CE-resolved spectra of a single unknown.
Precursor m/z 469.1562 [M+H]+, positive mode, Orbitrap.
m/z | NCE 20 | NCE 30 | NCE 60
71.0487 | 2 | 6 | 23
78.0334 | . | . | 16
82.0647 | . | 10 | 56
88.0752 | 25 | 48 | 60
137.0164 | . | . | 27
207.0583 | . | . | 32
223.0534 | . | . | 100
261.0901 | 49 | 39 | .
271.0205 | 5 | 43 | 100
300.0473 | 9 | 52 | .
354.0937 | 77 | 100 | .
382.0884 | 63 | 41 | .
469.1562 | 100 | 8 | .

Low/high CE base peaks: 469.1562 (C20H29N4O5S2+) / 271.0205 (C10H11N2O3S2+).
Question: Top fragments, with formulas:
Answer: 382.0884 C16H20N3O4S2+, 354.0937 C15H20N3O3S2+, 300.0473 C11H14N3O3S2+, 271.0205 C10H11N2O3S2+, 261.0901 C10H17N2O4S+, 207.0583 C10H11N2OS+, 137.0164 C6H5N2S+, 88.0752 C4H10NO+
Question: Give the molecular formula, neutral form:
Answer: C20H28N4O5S2
Question: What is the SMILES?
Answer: O=C(C1CCN(S(=O)(=O)c2cc(-c3noc(C(C)C)n3)sc2C)CC1)N1CCOCC1
